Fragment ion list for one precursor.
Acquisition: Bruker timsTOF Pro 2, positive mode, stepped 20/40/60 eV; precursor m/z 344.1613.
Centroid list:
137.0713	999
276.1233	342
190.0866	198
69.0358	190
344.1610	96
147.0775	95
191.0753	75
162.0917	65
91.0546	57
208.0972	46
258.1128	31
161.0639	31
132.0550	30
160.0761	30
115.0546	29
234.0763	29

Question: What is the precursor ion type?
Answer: [M+H]+
Question: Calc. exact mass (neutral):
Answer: 343.1532
Question: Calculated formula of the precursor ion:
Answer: C18H22N3O4+
Question: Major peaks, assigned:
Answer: 276.1233 C15H18NO4+, 258.1128 C15H16NO3+, 208.0972 C11H14NO3+, 190.0866 C11H12NO2+, 162.0917 C10H12NO+, 137.0713 C7H9N2O+, 132.0550 C7H6N3+, 91.0546 C7H7+
Question: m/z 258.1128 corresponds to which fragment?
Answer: C15H16NO3+
Question: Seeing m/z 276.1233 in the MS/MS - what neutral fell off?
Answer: C3H4N2
Question: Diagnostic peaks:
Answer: 91.0546 = benzyl/tropylium
Question: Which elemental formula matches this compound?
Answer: C18H21N3O4
Question: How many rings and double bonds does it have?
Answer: 10
Question: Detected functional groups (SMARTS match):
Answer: carboxylic acid, amide, methoxy, benzene ring, pyrazole
Question: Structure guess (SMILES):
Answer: COc1ccc(C(=O)O)c2c1CN(C(=O)CC(C)n1cccn1)CC2
Question: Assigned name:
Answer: 8-methoxy-2-[3-(1H-pyrazol-1-yl)butanoyl]-1,2,3,4-tetrahydroisoquinoline-5-carboxylic acid
